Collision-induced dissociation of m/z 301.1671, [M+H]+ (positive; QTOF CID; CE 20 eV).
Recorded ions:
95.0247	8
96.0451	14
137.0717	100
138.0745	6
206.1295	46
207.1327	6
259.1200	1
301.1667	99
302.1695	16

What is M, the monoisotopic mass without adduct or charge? 300.1586
Ion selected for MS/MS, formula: C16H21N4O2+
Note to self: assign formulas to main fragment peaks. 206.1295 C11H16N3O+; 137.0717 C7H9N2O+; 96.0451 C5H6NO+
Annotate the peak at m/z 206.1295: C11H16N3O+
Proposed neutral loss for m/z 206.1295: C5H5NO
Molecular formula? C16H20N4O2
Unsaturation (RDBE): 9
Please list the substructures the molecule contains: amide, pyridine, pyrrolidine, pyrazole
Structural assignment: CC(C)n1ccc(C(=O)N2CCC(Oc3cccnc3)C2)n1
